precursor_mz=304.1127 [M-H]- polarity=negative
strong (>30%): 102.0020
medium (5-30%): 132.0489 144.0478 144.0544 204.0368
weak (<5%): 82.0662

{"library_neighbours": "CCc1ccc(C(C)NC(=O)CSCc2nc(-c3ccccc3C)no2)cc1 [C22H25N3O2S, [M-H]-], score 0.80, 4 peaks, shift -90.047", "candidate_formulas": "C15H19N3O2S (+0.6 ppm), C12H17F2N3O4 (+4.1 ppm), C7H18ClF2N7O2 (+6.9 ppm); 40 CHNOPSFCl formulas within 10 ppm", "formula": "C15H19N3O2S", "smiles": "Cc1ccccc1-c1noc(CSCC(=O)NC(C)C)n1", "name": "2-({[3-(2-methylphenyl)-1,2,4-oxadiazol-5-yl]methyl}sulfanyl)-N-(propan-2-yl)acetamide", "instrument": "Bruker timsTOF Pro 2", "collision_energy": "stepped 20/40 eV", "ccs": "170.1"}
